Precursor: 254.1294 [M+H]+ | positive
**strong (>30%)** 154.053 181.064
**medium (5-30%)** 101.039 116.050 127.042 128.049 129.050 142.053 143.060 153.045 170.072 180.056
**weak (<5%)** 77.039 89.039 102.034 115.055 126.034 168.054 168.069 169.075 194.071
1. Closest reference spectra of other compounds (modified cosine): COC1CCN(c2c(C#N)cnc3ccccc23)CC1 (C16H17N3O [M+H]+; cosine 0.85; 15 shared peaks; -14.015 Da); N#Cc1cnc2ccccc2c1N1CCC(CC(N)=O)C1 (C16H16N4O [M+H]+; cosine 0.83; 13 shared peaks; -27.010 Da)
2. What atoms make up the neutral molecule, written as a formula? C15H15N3O
3. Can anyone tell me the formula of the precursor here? C15H16N3O+
4. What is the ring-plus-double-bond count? 10
5. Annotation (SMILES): N#Cc1cnc2ccccc2c1N1CCC(O)CC1
6. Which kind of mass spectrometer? Bruker timsTOF Pro 2
7. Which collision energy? 60 eV
8. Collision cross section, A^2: 157.9
